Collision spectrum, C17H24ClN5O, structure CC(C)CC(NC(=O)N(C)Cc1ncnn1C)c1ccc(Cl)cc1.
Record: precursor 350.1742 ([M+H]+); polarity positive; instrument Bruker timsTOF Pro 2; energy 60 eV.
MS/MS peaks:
84.0556=100% / 89.0387=7% / 98.9997=3% / 125.0151=53% / 139.0304=4%
CCS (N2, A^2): 187.8
